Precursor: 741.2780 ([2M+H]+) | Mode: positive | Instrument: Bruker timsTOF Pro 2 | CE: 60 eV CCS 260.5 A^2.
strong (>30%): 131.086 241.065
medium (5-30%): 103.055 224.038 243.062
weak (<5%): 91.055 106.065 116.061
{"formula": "C20H22N2O3S", "precursor_ion": "C40H45N4O6S2+", "smiles": "O=C(NC1(c2ccccc2)CCC1)c1ccc(N2CCCS2(=O)=O)cc1", "name": "4-(1,1-dioxo-1lambda6,2-thiazolidin-2-yl)-N-(1-phenylcyclobutyl)benzamide"}
